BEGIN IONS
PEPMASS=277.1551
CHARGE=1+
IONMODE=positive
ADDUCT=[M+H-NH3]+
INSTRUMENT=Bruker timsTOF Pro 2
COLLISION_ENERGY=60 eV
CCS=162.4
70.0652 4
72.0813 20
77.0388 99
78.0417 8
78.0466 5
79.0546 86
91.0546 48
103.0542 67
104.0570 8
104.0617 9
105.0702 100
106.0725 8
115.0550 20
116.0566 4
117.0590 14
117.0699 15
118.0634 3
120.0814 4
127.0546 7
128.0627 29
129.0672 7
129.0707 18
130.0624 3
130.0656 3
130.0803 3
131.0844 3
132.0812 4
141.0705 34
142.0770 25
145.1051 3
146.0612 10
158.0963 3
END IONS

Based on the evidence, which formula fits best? C15H23N3O3. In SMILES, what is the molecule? COCc1cccc(CNC(=O)NCC(C)(C)C(N)=O)c1.
